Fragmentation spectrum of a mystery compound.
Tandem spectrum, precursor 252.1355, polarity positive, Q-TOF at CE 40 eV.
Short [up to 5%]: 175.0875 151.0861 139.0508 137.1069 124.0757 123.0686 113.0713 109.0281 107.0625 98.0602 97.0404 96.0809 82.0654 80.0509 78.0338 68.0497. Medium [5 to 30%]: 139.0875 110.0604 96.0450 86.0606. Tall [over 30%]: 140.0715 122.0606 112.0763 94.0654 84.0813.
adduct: [M+H]+
formula: C12H17N3O3
smiles: Cc1noc(C)c1NC(=O)C1CCN(C)C(=O)C1
